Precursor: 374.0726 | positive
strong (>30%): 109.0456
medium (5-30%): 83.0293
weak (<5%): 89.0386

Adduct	[M+H]+
Neutral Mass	373.0645
Formula	C16H12FN5O3S
Fragments	109.0456 C7H6F+
Diagnostic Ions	109.0456 = fluorobenzyl
Smiles	O=C(NCc1ccccc1F)c1nc2n(n1)-c1ccccc1S(=O)(=O)N2
Instrument	Bruker timsTOF Pro 2
Collision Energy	60 eV
Ccs	185.5
